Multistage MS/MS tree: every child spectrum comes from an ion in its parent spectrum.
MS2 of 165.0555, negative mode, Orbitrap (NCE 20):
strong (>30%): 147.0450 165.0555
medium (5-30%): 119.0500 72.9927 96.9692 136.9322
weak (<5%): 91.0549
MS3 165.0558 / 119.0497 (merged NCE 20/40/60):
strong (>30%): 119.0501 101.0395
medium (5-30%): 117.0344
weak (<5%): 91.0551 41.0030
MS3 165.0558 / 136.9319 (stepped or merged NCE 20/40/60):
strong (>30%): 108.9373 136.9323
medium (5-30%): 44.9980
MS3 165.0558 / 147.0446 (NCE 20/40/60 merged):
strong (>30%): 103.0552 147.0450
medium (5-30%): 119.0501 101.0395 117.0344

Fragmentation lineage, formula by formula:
C9H9O3-, minus CH2O2 gives C8H7O-
C9H9O3-, minus H2O gives C9H7O2-
ADDUCT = [M-H]-
FORMULA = C9H10O3
CLASS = Phenylpropanoids and polyketides / Phenylpropanoic acids
NAME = DL-3-Phenyllactic acid
SMILES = O=C(O)C(O)Cc1ccccc1
REPORTED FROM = Grosmannia huntii, Grosmannia crassivaginata
